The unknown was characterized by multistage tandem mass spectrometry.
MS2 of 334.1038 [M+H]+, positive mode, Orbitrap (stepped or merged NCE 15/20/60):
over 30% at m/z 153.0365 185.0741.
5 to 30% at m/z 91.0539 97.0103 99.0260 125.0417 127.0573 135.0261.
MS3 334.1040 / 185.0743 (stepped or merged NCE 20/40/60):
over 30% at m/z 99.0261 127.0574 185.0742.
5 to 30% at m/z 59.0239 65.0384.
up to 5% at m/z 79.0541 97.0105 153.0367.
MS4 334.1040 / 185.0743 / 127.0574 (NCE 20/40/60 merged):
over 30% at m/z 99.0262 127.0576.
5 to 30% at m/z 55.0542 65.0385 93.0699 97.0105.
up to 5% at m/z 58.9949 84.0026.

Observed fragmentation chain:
C16H20N3OS2+, minus C8H7NS gives C8H13N2OS+, minus CH2N2O gives C7H11S+
Q: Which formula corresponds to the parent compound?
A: C16H19N3OS2
Q: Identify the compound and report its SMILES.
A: CCc1c(C(=O)NNC(=S)NCc2ccccc2)csc1C
Q: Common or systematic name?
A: N-benzyl-2-[(4-ethyl-5-methyl-3-thienyl)carbonyl]hydrazinecarbothioamide
